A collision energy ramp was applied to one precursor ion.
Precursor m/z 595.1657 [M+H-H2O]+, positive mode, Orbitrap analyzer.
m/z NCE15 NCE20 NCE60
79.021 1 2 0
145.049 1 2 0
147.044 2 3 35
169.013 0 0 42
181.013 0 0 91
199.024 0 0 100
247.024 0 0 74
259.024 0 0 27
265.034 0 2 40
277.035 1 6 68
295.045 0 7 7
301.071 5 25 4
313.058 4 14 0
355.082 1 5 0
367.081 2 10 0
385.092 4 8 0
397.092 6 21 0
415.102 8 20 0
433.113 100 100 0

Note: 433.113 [C21H21O10+] is the top peak at low CE, replaced by 199.024 [C8H7O6+] once the energy is high.
Fragments: 433.113 C21H21O10+, 415.102 C21H19O9+, 397.092 C21H17O8+, 301.071 C16H13O6+, 277.035 C13H9O7+, 265.034 C12H9O7+, 199.024 C8H7O6+, 181.013 C8H5O5+
Formula: C27H32O16
Name: Hydroxysafflor Yellow A
Smiles: O=C1C(=C(O)C=Cc2ccc(O)cc2)C(O)=C(C2OC(CO)C(O)C(O)C2O)C(=O)C1(O)C1OC(CO)C(O)C(O)C1O
Main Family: Asteraceae
